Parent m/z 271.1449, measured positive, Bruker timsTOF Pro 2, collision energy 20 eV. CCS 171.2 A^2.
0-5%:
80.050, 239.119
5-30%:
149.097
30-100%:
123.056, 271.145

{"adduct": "[M+H]+", "formula": "C16H18N2O2", "precursor_ion": "C16H19N2O2+", "fragments": "149.097 C10H13O+, 123.056 C6H7N2O+", "smiles": "COCC(C)(NC(=O)c1cccnc1)c1ccccc1"}
